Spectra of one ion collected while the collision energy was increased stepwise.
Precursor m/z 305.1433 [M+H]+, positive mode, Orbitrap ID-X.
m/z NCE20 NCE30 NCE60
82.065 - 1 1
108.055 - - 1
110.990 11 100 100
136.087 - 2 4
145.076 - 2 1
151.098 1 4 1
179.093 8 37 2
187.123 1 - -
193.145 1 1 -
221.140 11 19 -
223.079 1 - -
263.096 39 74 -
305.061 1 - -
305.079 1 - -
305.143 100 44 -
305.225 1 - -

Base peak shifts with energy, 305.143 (C15H21N4OS+) first, then 110.990 (C5H3OS+) at the top of the ramp.
Write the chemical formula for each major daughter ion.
263.096 C12H15N4OS+, 221.140 C11H17N4O+, 179.093 C8H11N4O+, 110.990 C5H3OS+
Best-fit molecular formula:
C15H20N4OS
Output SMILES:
CC(C)n1cnnc1C1CCN(C(=O)c2cccs2)CC1
Library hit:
4-[4-(PROPAN-2-YL)-4H-1,2,4-TRIAZOL-3-YL]-1-(THIOPHENE-2-CARBONYL)PIPERIDINE
